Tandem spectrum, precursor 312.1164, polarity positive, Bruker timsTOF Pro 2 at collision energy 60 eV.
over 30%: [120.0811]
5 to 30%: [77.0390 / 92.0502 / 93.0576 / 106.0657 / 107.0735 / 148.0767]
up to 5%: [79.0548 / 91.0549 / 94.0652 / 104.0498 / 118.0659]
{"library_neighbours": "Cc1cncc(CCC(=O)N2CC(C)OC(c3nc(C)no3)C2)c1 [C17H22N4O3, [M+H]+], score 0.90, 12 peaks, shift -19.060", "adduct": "[M+H]+", "neutral_mass": "311.1081", "formula": "C14H15F2N3O3", "rdbe": "8", "smiles": "Cc1cncc(CCC(=O)Nc2c(OC(F)F)noc2C)c1"}
